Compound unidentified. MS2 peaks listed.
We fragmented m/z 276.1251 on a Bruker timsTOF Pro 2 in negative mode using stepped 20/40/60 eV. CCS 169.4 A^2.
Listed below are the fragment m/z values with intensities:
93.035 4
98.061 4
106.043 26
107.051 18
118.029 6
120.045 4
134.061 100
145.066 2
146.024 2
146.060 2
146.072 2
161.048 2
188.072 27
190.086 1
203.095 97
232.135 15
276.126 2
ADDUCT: [M-H]-
FORMULA: C15H19NO4
SMILES: CCOc1ccccc1CN(C)C(=O)C1(C(=O)O)CC1
NAME: 1-{[(2-ethoxyphenyl)methyl](methyl)carbamoyl}cyclopropane-1-carboxylic acid
